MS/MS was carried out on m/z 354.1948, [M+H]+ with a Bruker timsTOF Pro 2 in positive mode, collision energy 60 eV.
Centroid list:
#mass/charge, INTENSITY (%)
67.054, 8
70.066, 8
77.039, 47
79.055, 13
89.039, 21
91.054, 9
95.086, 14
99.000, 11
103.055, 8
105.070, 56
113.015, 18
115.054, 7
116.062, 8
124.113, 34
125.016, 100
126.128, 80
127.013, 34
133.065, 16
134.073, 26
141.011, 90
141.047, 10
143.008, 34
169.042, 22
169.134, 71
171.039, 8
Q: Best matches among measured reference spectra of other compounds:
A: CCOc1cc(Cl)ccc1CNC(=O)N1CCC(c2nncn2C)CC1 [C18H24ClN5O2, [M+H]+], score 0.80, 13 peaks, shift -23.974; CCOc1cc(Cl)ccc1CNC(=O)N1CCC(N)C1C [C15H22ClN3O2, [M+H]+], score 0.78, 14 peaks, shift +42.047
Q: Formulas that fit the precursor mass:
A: C18H28ClN3O2 (+1.5 ppm), C10H25FN9O2P (+6.3 ppm), C21H24FN3O (-8.0 ppm); 35 CHNOPSFCl formulas within 10 ppm
Q: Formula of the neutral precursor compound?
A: C18H28ClN3O2
Q: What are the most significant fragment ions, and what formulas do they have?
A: 169.134 C9H17N2O+, 169.042 C9H10ClO+, 141.011 C7H6ClO+, 126.128 C8H16N+, 125.016 C7H6Cl+, 124.113 C8H14N+, 105.070 C8H9+, 77.039 C6H5+
Q: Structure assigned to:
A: 3-[(4-chloro-2-ethoxyphenyl)methyl]-1-[(1-methylazepan-3-yl)methyl]urea
Q: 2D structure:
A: CCOc1cc(Cl)ccc1CNC(=O)NCC1CCCCN(C)C1
